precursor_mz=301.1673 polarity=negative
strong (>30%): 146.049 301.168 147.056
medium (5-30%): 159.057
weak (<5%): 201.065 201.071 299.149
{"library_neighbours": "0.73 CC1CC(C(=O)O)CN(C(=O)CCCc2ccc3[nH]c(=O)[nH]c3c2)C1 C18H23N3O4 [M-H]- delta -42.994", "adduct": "[M-H]-", "formula": "C16H22N4O2", "precursor_ion": "C16H21N4O2-", "groups": "amide, secondary amine, benzene ring, piperazine, imidazole", "smiles": "CC1CNCCN1C(=O)CCCc1ccc2[nH]c(=O)[nH]c2c1", "name": "5-[4-(2-methylpiperazin-1-yl)-4-oxobutyl]-2,3-dihydro-1H-1,3-benzodiazol-2-one", "instrument": "Bruker timsTOF Pro 2", "collision_energy": "40 eV", "ccs": "174.1"}
